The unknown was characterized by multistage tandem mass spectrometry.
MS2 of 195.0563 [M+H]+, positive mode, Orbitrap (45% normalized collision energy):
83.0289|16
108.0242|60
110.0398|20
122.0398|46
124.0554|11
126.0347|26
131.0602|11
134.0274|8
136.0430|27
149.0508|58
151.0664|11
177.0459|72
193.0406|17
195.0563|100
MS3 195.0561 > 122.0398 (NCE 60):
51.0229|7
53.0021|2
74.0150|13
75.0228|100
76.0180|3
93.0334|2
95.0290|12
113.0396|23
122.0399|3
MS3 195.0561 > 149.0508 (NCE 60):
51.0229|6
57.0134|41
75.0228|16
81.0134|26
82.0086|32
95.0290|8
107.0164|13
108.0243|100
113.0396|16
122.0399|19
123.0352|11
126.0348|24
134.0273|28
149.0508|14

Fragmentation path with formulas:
C9H8FN2O2+ -(CH2O2)-> C8H6FN2+
Question: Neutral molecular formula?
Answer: C9H7FN2O2
Question: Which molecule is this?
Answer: 6-fluoro-1-methyl-1H-indazole-7-carboxylic acid
Question: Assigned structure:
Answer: c1cc(F)c(C(=O)O)c2c1cnn2C
